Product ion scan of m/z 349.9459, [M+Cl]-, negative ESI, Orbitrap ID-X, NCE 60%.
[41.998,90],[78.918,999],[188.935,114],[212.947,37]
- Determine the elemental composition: C9H7BrFN5O2
- Identify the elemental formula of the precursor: C9H7BrClFN5O2-
- Give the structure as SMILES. Nc1nonc1C(=Nc1ccc(F)c(Br)c1)NO
- Identity: IDO-IN-1
